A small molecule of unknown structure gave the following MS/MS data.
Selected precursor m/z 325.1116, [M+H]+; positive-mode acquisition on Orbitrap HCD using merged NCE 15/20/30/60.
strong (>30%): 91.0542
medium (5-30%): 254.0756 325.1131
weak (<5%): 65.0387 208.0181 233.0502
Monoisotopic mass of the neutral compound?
324.1045
Annotated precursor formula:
C17H17N4OS+
Assign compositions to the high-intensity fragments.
91.0542 C7H7+
Calculated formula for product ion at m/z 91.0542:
C7H7+
The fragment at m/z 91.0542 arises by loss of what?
C10H10N4OS
Characteristic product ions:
91.0542 = benzyl/tropylium
What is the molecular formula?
C17H16N4OS
From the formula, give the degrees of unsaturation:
12
Does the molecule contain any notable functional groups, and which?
amide; benzene ring; thiazole
2D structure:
c1sc(-c2cnccn2)nc1C(=O)N(CC)Cc1ccccc1
